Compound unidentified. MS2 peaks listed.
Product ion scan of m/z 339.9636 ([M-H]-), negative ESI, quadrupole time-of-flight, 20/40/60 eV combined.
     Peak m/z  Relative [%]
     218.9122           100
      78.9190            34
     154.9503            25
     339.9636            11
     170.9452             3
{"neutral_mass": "340.9721", "precursor_ion": "C13H11BrNO3S-", "formula": "C13H12BrNO3S", "rdbe": "8", "smiles": "Cc1ccc(O)c(NS(=O)(=O)c2ccc(Br)cc2)c1"}
